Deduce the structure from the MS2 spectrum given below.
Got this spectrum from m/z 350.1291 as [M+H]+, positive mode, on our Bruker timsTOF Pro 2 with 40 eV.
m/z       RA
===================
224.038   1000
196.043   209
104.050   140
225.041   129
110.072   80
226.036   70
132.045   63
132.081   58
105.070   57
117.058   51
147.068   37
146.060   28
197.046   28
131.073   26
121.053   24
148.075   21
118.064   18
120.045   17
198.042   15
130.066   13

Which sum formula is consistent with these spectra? C15H19N5O3S. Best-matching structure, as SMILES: CCn1cnnc1CNC(=O)c1cccc(N2CCCS2(=O)=O)c1.
